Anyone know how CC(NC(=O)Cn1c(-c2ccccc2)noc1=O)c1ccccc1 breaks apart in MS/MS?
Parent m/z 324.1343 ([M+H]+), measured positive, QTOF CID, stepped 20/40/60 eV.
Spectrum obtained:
77.0391 (19), 79.0545 (7), 103.0536 (8), 105.0702 (100), 119.0604 (5), 131.0609 (11), 148.0875 (14), 220.0726 (4)
CCS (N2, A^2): 182.0
